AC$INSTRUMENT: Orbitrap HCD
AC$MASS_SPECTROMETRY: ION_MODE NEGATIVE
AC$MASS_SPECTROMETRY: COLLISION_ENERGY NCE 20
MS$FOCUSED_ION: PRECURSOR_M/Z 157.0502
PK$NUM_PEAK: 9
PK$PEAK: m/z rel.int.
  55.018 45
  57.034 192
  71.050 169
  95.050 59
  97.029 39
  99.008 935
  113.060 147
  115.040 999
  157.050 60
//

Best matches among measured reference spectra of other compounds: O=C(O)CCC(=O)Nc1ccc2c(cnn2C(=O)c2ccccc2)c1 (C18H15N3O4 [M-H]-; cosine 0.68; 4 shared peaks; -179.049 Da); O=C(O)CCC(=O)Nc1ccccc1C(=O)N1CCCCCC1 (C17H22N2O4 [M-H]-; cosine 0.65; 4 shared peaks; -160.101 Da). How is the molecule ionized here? [M-H]-. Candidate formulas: C7H10O4 (-2.7 ppm). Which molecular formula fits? C7H10O4. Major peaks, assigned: 115.040 C5H7O3-, 99.008 C4H3O3-, 57.034 C3H5O-. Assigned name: 4,6-DIOXOHEPTANOIC ACID. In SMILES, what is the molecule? CC(=O)CC(=O)CCC(=O)O.
